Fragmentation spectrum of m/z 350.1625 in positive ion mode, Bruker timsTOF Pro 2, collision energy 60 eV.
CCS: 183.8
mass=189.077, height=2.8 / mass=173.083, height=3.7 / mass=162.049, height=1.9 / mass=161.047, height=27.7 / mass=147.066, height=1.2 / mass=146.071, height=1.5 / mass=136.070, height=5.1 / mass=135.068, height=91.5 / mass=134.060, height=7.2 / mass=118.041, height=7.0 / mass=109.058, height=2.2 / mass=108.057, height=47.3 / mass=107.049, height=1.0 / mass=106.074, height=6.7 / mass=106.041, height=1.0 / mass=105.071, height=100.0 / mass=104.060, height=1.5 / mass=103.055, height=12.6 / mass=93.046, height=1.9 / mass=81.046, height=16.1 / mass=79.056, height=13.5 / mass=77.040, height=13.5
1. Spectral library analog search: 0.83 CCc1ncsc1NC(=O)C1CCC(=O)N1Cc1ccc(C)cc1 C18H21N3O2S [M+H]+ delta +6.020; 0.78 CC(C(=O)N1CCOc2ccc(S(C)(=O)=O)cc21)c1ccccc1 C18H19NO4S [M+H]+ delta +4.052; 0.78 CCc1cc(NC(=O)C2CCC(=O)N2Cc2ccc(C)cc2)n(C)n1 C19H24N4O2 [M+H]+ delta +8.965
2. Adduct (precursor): [M+H]+
3. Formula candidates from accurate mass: C9H26ClFN7O2P (-1.7 ppm), C13H24ClF4N3O (+2.4 ppm), C19H19N5O2 (+3.9 ppm), C19H27NOS2 (+5.2 ppm), C8H25ClFN9OS (-6.6 ppm); 51 CHNOPSFCl formulas within 10 ppm
4. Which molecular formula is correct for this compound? C19H19N5O2
5. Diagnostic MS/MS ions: 77.040 = phenyl
6. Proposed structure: n1cnc2ccc(NC(=O)C3CCC(=O)N3Cc3ccc(C)cc3)cn12
7. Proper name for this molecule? 1-[(4-methylphenyl)methyl]-5-oxo-N-{[1,2,4]triazolo[1,5-a]pyridin-6-yl}pyrrolidine-2-carboxamide
